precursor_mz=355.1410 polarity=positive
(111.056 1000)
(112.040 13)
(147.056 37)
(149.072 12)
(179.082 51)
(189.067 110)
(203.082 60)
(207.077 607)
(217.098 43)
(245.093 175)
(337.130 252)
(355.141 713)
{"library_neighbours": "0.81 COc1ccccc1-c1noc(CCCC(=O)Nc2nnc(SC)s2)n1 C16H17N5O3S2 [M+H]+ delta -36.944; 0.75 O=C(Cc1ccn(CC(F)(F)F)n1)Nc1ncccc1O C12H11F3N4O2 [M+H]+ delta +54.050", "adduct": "[M+H]+", "formula": "C18H18N4O4", "smiles": "COc1ccc(-c2noc(CCCC(=O)Nc3ccncc3O)n2)cc1", "instrument": "Bruker timsTOF Pro 2", "collision_energy": "20 eV", "ccs": "180.2"}
